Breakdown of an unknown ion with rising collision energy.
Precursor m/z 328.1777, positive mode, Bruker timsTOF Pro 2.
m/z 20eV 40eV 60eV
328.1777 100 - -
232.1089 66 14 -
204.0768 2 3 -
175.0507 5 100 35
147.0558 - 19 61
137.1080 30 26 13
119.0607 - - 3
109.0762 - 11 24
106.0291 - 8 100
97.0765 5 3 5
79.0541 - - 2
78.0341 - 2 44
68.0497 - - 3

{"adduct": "[M+H]+", "fragments": "232.1089 C12H14N3O2+; 175.0507 C9H7N2O2+; 147.0558 C8H7N2O+; 137.1080 C8H13N2+; 109.0762 C6H9N2+; 78.0341 C5H4N+", "formula": "C17H21N5O2", "smiles": "Cc1cc(C(=O)NCCCn2nc(C)cc2C)c2c(C)noc2n1", "name": "N-[3-(3,5-dimethyl-1H-pyrazol-1-yl)propyl]-3,6-dimethyl-[1,2]oxazolo[5,4-b]pyridine-4-carboxamide"}
